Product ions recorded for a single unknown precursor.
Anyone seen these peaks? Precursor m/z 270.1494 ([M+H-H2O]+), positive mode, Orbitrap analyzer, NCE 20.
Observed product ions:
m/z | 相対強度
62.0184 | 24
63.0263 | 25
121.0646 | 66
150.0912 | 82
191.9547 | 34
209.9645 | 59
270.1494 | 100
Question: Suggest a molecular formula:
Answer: C17H21NO3
Question: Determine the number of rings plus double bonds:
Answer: 8
Question: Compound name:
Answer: ritodrine
Question: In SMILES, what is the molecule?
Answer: CC(NCCc1ccc(O)cc1)C(O)c1ccc(O)cc1
